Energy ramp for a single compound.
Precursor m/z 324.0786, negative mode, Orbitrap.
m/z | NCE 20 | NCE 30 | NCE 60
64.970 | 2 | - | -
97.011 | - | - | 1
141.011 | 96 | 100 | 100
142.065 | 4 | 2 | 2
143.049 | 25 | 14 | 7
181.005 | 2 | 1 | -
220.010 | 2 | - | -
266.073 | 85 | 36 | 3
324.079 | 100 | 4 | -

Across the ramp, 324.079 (C19H15ClNO2-) is the base peak at the low end and 141.011 (C7H6ClO-) at the high end.
- Precursor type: [M-H]-
- Note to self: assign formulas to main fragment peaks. 266.073 C17H13ClN-; 141.011 C7H6ClO-
- Anyone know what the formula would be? C19H16ClNO2
- Translate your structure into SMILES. Cc1cc(Cl)ccc1OCC(=O)Nc1ccc2ccccc2c1
